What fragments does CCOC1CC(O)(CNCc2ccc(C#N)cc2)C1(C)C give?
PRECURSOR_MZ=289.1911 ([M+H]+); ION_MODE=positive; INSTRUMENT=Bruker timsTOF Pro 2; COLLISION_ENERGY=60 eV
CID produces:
dominant [above 30% of base peak]: 89.0393 [C7H5+] 116.0504 [C8H6N+]. intermediate [5-30%]: 77.0386 [C6H5+]. minor [below 5%]: 90.0308.
CCS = 179.5
